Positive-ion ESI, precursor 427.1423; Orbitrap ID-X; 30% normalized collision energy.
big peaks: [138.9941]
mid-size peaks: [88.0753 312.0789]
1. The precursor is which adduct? [M+H]+
2. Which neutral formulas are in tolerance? C14H16F6N8O (-0.2 ppm), C23H23ClN2O4 (+0.9 ppm), C18H28F2O5S2 (+0.9 ppm); 111 CHNOPSFCl formulas within 5 ppm
3. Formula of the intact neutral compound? C23H23ClN2O4
4. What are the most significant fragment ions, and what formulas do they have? 312.0789 C18H15ClNO2+, 138.9941 C7H4ClO+, 88.0753 C4H10NO+
5. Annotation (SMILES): COc1ccc2c(c1)c(CC(=O)N1CCOCC1)c(C)n2C(=O)c1ccc(Cl)cc1
